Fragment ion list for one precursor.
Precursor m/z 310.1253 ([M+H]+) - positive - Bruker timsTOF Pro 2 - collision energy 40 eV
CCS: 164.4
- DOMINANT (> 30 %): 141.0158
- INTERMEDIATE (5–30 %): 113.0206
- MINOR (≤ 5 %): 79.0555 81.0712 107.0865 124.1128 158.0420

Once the [M+H]+ adduct is accounted for, M = 310.1253 - 1.0073 = 309.1180 Da.
Of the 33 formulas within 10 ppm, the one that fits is C16H17F2NO3 (+1.2 ppm, RDBE 8).
Identify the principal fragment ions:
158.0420 C7H6F2NO+, loss of C9H12O2
141.0158 C7H3F2O+, loss of C9H15NO2
113.0206 C6H3F2+, loss of C10H15NO3
Annotated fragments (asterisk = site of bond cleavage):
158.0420 *N(*)C(=O)c1cccc(F)c1F
141.0158 *C(=O)c1cccc(F)c1F
113.0206 *c1cccc(F)c1F
So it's C1CCCC2C1CC(C(=O)O)N2C(=O)c1cccc(F)c1F, which fits C16H17F2NO3.
